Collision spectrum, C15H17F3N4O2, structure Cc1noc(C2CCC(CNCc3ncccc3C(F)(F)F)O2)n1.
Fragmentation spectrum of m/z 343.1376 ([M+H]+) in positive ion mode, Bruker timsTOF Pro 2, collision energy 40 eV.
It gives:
(80.050) 63, (83.049) 35, (111.055) 69, (137.052) 33, (148.037) 100, (160.038) 59, (167.082) 62, (177.063) 56, (189.065) 39, (215.079) 68, (241.094) 57, (259.106) 49
